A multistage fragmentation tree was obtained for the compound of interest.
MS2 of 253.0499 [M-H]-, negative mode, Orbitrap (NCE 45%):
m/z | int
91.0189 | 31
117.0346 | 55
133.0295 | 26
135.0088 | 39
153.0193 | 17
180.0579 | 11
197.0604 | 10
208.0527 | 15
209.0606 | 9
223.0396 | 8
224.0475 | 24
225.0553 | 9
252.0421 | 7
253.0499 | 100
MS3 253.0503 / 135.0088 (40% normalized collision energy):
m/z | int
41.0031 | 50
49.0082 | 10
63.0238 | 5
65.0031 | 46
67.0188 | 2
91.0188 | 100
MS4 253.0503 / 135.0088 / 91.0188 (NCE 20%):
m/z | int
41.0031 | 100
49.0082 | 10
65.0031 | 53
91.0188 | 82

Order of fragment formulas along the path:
C15H9O4-, minus C8H6O gives C7H3O3-, minus CO2 gives C6H3O-
Formula	C15H10O4
Class	Phenylpropanoids and polyketides > Aurone flavonoids
Np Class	Shikimates and Phenylpropanoids > Flavonoids > Aurones
Name	Hispidol
Smiles	O=C1C(=Cc2ccc(O)cc2)Oc2cc(O)ccc21
Reported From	Retama raetam, Glycine max
